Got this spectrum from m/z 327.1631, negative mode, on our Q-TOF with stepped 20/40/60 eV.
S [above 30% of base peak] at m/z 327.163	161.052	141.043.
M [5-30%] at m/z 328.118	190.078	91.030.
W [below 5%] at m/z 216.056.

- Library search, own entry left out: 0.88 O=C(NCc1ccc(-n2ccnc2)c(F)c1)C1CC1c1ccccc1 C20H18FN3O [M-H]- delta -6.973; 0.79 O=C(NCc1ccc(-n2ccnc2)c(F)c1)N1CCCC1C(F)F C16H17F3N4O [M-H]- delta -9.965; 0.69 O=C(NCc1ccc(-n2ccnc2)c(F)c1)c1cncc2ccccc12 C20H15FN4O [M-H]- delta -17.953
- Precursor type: [M-H]-
- Molecular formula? C18H21FN4O
- Peak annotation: 190.078 C10H9FN3-, 161.052 C9H6FN2-, 91.030 C5H3N2-
- Name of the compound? 3-(dicyclopropylmethyl)-1-{[3-fluoro-4-(1H-imidazol-1-yl)phenyl]methyl}urea
- Inferred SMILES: O=C(NCc1ccc(-n2ccnc2)c(F)c1)NC(C1CC1)C1CC1
